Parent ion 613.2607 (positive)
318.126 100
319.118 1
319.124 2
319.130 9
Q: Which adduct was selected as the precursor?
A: [2M+Na]+
Q: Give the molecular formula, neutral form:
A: C14H21N3O2S
Q: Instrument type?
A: Bruker timsTOF Pro 2
Q: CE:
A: 20 eV
Q: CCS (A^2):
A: 246.8
